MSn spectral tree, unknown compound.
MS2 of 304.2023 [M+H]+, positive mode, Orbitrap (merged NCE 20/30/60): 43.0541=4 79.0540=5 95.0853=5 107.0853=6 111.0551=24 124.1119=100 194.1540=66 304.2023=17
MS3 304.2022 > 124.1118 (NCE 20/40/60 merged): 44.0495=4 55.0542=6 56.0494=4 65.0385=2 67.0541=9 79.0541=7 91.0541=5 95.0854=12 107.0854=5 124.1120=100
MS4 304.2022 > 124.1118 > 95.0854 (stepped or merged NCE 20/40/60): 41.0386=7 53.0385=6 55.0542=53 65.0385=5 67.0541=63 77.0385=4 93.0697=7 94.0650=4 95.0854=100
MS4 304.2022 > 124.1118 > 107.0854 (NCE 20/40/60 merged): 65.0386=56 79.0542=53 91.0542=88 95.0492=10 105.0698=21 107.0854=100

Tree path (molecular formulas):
C17H26N3O2+ -(C9H12N2O2)-> C8H14N+ -(CH3N)-> C7H11+
C17H26N3O2+ -(C9H12N2O2)-> C8H14N+ -(H3N)-> C8H11+
Formula	C17H25N3O2
Smiles	Cc1cnc(OCC23CCCC2CN(C(=O)C(C)C)C3)nc1
